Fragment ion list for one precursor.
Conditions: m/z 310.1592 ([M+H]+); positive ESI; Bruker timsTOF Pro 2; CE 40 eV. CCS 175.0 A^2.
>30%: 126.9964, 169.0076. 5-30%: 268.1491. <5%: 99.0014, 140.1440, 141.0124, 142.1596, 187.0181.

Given [M+H]+, one obtains M = 310.1592 - 1.0073 = 309.1519 Da.
Of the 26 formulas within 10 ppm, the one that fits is C15H23N3O2S (+2.7 ppm, RDBE 6).
My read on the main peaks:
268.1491 C13H22N3OS+, loss of ketene (C2H2O)
169.0076 C6H5N2O2S+, loss of C9H19N
142.1596 C9H20N+, loss of C6H4N2O2S
140.1440 C9H18N+, loss of C6H6N2O2S
126.9964 C4H3N2OS+, loss of C11H21NO
99.0014 C3H3N2S+, loss of C12H21NO2
Fragment-to-structure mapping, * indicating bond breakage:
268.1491 *Nc1nc(C(=O)N2CCCC(CCC)CC2)cs1
169.0076 *C(=O)c1csc(NC(C)=O)n1
142.1596 *N1CCCC(CCC)CC1
140.1440 *N1CCCC(CCC)CC1
Note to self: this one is CCCC1CCCN(C(=O)c2csc(NC(C)=O)n2)CC1, C15H23N3O2S.
